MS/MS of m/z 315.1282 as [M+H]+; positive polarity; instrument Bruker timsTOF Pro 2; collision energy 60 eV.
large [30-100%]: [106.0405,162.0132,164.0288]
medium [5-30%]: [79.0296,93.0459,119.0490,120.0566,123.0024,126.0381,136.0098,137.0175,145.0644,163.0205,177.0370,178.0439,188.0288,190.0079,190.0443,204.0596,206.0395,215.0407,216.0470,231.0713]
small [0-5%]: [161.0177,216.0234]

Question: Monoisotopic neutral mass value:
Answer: 314.1201
Question: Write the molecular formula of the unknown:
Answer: C16H18N4OS
Question: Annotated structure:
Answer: O=C(c1cnc(-c2ncccn2)s1)N(C1CCC1)C1CCC1
